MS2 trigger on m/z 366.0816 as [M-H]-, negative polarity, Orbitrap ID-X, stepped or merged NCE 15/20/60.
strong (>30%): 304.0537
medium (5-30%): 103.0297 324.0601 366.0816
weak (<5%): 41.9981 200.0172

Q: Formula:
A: C18H14FN5OS
Q: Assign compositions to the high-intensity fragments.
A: 324.0601 C17H11FN3OS-, 304.0537 C17H10N3OS-, 200.0172 C11H6NOS-, 103.0297 C6H3N2-
Q: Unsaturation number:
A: 14
Q: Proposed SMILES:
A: CC1(c2cc(NC(=O)c3ccc(C#N)cn3)ccc2F)C=CSC(N)=N1
Q: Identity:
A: Atabecestat
